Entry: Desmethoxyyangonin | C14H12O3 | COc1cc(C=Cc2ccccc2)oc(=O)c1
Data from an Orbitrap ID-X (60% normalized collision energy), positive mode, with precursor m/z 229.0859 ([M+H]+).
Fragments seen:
| m/z | Abund | Ion |
| ---: | ---: | ---: |
| 68.997 | 0.35 |  |
| 91.054 | 0.07 | C7H7+ |
| 95.049 | 0.07 | C6H7O+ |
| 103.054 | 1.00 | C8H7+ |
| 115.054 | 0.39 |  |
| 128.062 | 0.12 |  |
| 129.069 | 0.07 |  |
| 131.049 | 0.59 |  |
| 140.062 | 0.15 |  |
| 141.069 | 0.84 |  |
| 145.064 | 0.08 |  |
| 152.062 | 0.36 | C12H8+ |
| 153.070 | 0.07 | C12H9+ |
| 168.057 | 0.22 | C12H8O+ |
| 169.064 | 0.16 | C12H9O+ |
